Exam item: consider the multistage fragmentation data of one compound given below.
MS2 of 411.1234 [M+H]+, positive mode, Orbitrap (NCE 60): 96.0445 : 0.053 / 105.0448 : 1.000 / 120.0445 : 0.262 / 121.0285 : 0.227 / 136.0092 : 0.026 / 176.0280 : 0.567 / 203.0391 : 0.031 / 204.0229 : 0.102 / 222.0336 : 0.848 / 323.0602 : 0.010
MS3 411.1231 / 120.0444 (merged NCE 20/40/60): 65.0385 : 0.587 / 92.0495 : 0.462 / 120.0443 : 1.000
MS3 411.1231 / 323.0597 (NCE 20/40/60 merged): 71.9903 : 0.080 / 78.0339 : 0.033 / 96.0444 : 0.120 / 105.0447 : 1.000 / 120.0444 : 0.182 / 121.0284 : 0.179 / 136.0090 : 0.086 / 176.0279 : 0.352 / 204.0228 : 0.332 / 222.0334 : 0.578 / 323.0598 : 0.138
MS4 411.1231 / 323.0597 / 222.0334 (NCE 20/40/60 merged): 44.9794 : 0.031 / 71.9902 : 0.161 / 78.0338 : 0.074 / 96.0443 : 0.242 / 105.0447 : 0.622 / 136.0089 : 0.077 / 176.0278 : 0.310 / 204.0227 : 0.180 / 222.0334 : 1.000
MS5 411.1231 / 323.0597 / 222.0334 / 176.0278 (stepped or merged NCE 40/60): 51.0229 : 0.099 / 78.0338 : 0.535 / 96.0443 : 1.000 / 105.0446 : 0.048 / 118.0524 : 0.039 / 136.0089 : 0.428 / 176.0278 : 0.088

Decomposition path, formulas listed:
C19H19N6O3S+, minus C12H13N5O2S gives C7H6NO+
C19H19N6O3S+, minus C3H8N2O gives C16H11N4O2S+
Formula: C19H18N6O3S
Smiles: NC(=O)CCNC(=O)c1ccc(NC(=O)c2csc(Nc3ccccn3)n2)cc1
